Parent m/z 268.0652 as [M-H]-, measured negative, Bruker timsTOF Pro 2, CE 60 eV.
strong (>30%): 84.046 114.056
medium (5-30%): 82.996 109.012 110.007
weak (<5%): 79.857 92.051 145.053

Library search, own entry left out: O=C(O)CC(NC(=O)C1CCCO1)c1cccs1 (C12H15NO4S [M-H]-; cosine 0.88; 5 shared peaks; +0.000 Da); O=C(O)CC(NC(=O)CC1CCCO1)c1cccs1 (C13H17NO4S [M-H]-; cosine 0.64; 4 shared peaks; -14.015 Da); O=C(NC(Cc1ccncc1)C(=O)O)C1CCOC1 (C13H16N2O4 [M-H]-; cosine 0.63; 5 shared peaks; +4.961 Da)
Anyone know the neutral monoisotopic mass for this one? 269.0722
What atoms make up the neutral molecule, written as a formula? C12H15NO4S
Annotate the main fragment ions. 114.056 C5H8NO2-, 84.046 C4H6NO-, 82.996 C4H3S-
Total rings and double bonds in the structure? 6
Proposed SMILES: O=C(O)CC(NC(=O)C1CCOC1)c1cccs1
